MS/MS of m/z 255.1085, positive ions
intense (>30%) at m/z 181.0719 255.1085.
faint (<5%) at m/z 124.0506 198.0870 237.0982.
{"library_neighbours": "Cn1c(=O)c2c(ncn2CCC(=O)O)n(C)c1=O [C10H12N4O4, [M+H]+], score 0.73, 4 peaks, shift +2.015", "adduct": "[M+H]+", "formula": "C10H14N4O4", "rdbe": "6", "class": "Purines and purine derivatives", "np_class": "Alkaloids; Pseudoalkaloids; Purine alkaloids", "name": "dyphylline", "smiles": "Cn1c(=O)c2c(ncn2CC(O)CO)n(C)c1=O", "main_family": "Rutaceae", "instrument": "Orbitrap ID-X", "collision_energy": "20% (normalized)"}
